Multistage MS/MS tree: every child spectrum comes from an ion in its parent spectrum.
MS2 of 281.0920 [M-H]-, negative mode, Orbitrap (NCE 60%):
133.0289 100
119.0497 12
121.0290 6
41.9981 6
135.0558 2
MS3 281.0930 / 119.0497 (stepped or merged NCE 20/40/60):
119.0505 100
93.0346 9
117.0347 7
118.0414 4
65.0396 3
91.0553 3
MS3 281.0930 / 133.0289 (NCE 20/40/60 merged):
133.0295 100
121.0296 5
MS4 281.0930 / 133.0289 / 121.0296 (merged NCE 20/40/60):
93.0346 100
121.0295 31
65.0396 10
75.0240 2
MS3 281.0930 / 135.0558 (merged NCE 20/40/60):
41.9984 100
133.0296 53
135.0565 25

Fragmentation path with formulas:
C16H13N2O3-, minus C8H6N2O2 gives C8H7O-
C16H13N2O3-, minus C8H8N2O gives C8H5O2-, minus C gives C7H5O2-
C16H13N2O3-, minus C9H6O2 gives C7H7N2O-
Formula: C16H14N2O3
Name: N-(3-carbamoylphenyl)-2,3-dihydro-1-benzofuran-3-carboxamide
Smiles: NC(=O)c1cccc(NC(=O)C2COc3ccccc32)c1
